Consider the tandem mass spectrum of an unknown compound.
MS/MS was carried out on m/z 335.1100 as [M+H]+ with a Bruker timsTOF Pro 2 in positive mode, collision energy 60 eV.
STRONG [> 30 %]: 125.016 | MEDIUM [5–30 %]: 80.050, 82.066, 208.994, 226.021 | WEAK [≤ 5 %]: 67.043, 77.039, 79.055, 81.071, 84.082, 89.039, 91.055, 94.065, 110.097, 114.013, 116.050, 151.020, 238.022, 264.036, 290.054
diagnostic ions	125.016 = chlorobenzyl, 91.055 = benzyl/tropylium
formula	C16H19ClN4S
smiles	Clc1ccc(Cc2nnc(N3CCC4CCC(C3)N4)s2)cc1
